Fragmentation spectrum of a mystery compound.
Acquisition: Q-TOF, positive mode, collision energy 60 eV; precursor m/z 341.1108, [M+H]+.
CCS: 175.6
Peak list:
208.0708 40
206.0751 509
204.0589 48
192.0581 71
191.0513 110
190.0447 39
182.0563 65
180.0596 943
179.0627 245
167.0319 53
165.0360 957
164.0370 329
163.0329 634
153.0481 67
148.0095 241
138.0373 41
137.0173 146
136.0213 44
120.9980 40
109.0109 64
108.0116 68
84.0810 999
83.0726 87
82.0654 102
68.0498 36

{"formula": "C14H20N4O2S2", "smiles": "CCc1cc2c(NC3CCN(S(C)(=O)=O)CC3)ncnc2s1"}
